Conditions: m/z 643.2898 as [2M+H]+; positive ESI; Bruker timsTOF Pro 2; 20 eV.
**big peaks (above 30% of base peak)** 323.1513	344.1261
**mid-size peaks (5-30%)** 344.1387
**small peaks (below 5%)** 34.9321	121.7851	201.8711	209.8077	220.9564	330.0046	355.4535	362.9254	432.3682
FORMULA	C17H23NO3S
